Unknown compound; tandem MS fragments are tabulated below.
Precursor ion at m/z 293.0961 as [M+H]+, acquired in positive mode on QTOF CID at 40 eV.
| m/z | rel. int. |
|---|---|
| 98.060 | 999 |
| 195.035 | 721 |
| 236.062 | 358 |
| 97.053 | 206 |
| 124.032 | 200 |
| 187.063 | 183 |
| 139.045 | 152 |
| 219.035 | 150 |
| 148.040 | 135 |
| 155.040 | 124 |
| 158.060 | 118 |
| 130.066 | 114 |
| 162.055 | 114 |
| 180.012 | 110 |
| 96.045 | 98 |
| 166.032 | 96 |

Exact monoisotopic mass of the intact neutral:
292.0882
Ion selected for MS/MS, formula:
C14H17N2O3S+
Top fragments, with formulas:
236.062 C11H12N2O2S+; 195.035 C9H9NO2S+; 139.045 C7H9NS+; 98.060 C5H8NO+; 97.053 C5H7NO+
Suggest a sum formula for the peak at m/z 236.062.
C11H12N2O2S+
m/z 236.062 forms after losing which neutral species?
C3H5O
What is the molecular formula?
C14H16N2O3S
DBE:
8
Key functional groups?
amide; methoxy; thioether; benzene ring
Q: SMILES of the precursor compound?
COc1cc(SC)ccc1NC(=O)c1oc(C)nc1C
Give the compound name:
N-[2-methoxy-4-(methylsulfanyl)phenyl]-2,4-dimethyl-1,3-oxazole-5-carboxamide
